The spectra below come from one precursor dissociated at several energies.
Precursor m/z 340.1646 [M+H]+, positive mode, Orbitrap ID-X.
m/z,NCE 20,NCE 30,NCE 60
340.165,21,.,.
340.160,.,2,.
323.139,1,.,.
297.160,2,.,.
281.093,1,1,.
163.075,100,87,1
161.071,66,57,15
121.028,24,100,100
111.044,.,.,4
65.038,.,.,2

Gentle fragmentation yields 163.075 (C10H11O2+) as the main ion, while stronger fragmentation makes 121.028 (C7H5O2+) the main ion.
Q: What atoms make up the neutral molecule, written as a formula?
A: C19H21N3O3
Q: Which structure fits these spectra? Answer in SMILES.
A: CC(C)Oc1ccc(C(=O)NCc2cc(-c3ccco3)n(C)n2)cc1
